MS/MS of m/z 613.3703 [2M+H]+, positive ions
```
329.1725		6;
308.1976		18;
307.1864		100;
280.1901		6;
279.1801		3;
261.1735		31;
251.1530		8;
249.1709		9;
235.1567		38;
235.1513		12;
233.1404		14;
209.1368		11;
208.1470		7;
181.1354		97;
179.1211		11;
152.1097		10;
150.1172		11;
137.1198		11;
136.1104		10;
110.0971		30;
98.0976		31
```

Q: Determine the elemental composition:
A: C14H22N6O2
Q: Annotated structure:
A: C1CCC(n2cc(CO)nn2)C(NCc2nc(CC)no2)C1
Q: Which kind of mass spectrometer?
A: Bruker timsTOF Pro 2
Q: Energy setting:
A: 40 eV
Q: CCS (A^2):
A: 241.7
